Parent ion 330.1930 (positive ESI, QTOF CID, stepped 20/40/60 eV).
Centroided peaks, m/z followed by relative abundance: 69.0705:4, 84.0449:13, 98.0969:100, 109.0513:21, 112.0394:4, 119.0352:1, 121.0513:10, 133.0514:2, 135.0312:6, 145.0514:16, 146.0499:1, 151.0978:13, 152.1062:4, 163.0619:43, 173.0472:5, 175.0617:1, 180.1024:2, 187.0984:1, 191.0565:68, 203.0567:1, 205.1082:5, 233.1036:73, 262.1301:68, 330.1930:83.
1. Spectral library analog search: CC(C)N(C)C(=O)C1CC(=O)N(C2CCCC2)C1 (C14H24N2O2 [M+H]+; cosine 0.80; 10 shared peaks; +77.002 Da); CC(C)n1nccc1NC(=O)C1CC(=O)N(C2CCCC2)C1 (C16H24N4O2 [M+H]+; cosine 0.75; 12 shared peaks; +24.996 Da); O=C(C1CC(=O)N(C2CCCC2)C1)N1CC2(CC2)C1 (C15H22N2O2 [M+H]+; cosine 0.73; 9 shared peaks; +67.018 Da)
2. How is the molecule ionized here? [M+H]+
3. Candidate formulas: C17H23N5O2 (+1.7 ppm), C9H27N7O4S (+3.6 ppm), C16H28ClN3O2 (-3.9 ppm), C12H23F4N5O (+5.6 ppm), C14H27N5O2S (-8.6 ppm); 26 CHNOPSFCl formulas within 10 ppm
4. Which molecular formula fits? C17H23N5O2
5. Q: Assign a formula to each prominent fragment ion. 262.1301 C12H16N5O2+; 233.1036 C11H13N4O2+; 191.0565 C8H7N4O2+; 163.0619 C7H7N4O+; 98.0969 C6H12N+
6. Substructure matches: amide; lactam; nitrile; pyrazole
7. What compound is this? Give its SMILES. CC(C)n1cc(C#N)c(NC(=O)C2CC(=O)N(C3CCCC3)C2)n1
